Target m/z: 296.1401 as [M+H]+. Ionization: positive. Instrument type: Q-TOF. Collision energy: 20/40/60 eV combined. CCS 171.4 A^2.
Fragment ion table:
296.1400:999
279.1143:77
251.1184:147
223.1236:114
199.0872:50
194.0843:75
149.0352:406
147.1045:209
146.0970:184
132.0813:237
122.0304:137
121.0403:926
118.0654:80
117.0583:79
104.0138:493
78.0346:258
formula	C17H17N3O2
smiles	CCc1cccc2c1N(C(=O)c1cccc(C(N)=O)n1)CC2
